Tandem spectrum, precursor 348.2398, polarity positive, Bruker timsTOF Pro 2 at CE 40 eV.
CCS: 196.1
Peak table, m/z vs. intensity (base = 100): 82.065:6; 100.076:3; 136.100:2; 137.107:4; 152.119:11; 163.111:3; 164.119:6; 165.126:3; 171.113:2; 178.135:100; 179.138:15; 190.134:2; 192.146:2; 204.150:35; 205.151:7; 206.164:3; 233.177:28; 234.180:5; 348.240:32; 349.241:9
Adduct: [M+H]+
Candidate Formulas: C18H29N5O2 (+1.1 ppm), C18H37NOS2 (+2.5 ppm), C13H30ClN9 (+3.6 ppm), C17H34ClN3O2 (-4.1 ppm), C16H28F3N5 (+8.2 ppm); 13 CHNOPSFCl formulas within 10 ppm
Formula: C18H29N5O2
Smiles: Cc1cc(N2CCN(CC(=O)N3CCOCC3)CC2)nc(C(C)C)n1
Name: 2-{4-[6-methyl-2-(propan-2-yl)pyrimidin-4-yl]piperazin-1-yl}-1-(morpholin-4-yl)ethan-1-one
